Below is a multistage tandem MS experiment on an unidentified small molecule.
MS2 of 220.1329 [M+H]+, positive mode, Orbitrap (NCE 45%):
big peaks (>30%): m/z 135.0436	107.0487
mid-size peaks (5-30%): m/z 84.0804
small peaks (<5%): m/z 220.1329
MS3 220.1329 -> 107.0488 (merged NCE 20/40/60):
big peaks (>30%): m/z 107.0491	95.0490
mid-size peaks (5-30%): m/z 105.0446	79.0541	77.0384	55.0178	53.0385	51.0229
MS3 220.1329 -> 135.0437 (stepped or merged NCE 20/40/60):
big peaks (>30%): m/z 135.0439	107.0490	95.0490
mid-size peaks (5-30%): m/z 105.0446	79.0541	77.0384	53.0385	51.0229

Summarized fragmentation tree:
C13H18NO2+ -(C6H11NO)-> C7H7O+
C13H18NO2+ -(C5H11N)-> C8H7O2+
FORMULA	C13H17NO2
SMILES	O=C(O)c1ccc(CN2CCCCC2)cc1
